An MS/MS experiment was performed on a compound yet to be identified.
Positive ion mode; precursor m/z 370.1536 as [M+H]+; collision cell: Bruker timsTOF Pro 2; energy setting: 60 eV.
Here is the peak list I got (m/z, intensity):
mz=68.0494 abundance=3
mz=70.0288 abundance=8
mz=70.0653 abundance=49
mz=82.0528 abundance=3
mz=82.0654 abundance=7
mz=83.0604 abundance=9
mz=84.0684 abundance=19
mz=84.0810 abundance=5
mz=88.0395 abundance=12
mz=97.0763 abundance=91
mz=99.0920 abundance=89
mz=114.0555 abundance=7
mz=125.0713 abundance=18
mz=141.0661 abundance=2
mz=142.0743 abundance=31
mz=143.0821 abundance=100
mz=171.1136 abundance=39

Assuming [M+H]+, what neutral mass results? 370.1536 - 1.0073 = 369.1463 Da.
Taking C17H24ClN3O4 from the 78 candidates at 10 ppm (+2.1 ppm error, RDBE 7).
Fragment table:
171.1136 C8H15N2O2+, loss of C9H10ClNO2
143.0821 C6H11N2O2+, loss of C11H14ClNO2
99.0920 C5H11N2+, loss of C12H14ClNO4
97.0763 C5H9N2+, loss of C12H16ClNO4
70.0653 C4H8N+, loss of C13H17ClN2O4
Here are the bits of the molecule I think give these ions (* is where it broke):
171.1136 *CN1CCN(C(=O)OCC)CC1
99.0920 *CN1CCN(*)CC1
97.0763 *CN1CCN(*)CC1
Best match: CCOC(=O)N1CCN(CC(=O)NCCOc2ccc(Cl)cc2)CC1 [C17H24ClN3O4]
